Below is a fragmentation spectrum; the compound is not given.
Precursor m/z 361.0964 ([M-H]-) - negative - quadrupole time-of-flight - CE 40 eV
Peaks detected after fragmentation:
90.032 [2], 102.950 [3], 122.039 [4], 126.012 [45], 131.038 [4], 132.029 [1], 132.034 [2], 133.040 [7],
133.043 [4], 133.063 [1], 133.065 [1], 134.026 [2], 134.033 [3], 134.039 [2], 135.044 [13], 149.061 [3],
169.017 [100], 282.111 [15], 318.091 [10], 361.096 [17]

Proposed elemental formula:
C18H19ClN2O4
Top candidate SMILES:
COc1cc(CCC(=O)Nc2ccc(Cl)c(C(N)=O)c2)cc(OC)c1
